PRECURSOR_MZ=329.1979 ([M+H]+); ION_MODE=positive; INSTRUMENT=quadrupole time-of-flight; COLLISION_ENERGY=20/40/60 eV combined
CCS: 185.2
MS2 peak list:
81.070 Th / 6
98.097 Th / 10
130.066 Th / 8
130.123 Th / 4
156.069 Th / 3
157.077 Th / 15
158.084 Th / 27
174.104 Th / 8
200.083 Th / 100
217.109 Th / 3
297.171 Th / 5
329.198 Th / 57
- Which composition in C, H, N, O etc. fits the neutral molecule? C18H24N4O2
- Putative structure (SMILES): COC1CCCCC1NC(=O)NCc1cccc(-n2ccnc2)c1
- Name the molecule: 1-{[3-(1H-imidazol-1-yl)phenyl]methyl}-3-(2-methoxycyclohexyl)urea
